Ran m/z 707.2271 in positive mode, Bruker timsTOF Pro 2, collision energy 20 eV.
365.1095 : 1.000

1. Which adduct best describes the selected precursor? [2M+Na]+
2. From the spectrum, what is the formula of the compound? C16H17F3N2O3
